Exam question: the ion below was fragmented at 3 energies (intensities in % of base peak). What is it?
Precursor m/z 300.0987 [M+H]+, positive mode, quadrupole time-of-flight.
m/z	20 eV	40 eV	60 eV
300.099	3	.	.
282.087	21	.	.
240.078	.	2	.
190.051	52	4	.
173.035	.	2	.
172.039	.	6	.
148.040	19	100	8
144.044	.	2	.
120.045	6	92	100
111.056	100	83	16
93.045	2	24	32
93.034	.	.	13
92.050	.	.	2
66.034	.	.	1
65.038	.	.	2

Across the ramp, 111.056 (C5H7N2O+) is the base peak at the low end and 120.045 (C7H6NO+) at the high end.
{"formula": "C15H13N3O4", "smiles": "O=C(CC1Oc2ccccc2NC1=O)Nc1cccnc1O"}
